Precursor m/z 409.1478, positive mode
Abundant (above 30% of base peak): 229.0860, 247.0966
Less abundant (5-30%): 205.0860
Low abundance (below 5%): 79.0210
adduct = [M+H]+
neutral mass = 408.1420
candidate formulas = C17H30ClN2O3PS (+0.5 ppm), C24H24O4S (+2.4 ppm), C20H24O9 (-3.7 ppm); 90 CHNOPSFCl formulas within 5 ppm
formula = C20H24O9
fragments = 247.0966 C14H15O4+; 229.0860 C14H13O3+; 205.0860 C12H13O3+
np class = Polyketides / Naphthalenes
name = Tinnevellin glucoside
smiles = COc1cc(OC2OC(CO)C(O)C(O)C2O)cc2cc(C)c(C(C)=O)c(O)c12
reported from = Senna alexandrina
instrument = Orbitrap ID-X
collision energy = NCE 30%
